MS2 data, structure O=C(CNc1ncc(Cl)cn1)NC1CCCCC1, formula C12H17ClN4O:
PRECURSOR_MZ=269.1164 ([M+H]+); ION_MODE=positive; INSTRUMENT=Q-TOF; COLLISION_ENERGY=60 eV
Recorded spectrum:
142.0171/999 = C5H5ClN3+,112.9906/547 = C4H2ClN2+,115.0062/482 = C4H4ClN2+,107.0483/234 = C7H7O+,85.9798/189,87.9956/80,131.0011/28,79.0299/27 = C4H3N2+
Ion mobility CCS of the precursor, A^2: 166.1
